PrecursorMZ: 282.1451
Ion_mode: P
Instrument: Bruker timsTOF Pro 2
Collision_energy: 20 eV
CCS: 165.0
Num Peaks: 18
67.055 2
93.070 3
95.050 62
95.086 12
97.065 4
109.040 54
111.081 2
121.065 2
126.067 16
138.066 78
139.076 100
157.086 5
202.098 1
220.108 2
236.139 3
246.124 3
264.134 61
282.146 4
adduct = [M+H]+
formula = C13H19N3O4
smiles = Cn1ccc(C(=O)NCC(C(=O)O)C2CCOCC2)n1
